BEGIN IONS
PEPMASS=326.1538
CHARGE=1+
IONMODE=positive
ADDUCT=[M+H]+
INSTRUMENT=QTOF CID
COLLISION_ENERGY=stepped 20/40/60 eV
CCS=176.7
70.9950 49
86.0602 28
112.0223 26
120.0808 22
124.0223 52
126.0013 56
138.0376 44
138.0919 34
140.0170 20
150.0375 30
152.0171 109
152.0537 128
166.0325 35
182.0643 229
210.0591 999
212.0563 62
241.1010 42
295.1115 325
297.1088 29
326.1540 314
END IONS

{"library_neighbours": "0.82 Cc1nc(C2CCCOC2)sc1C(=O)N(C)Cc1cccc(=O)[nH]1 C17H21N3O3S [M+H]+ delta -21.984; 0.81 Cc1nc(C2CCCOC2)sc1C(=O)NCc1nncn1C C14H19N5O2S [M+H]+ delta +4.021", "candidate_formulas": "C15H23N3O3S (+1.6 ppm), C12H22ClF2N5O (-4.8 ppm), C13H20FN7S (-6.1 ppm); 37 CHNOPSFCl formulas within 10 ppm", "formula": "C15H23N3O3S", "neutral_losses": "CH5N (methylamine) to 295.1115", "rdbe": "6", "smiles": "CNC(=O)CCN(C)C(=O)c1sc(C2CCCOC2)nc1C"}
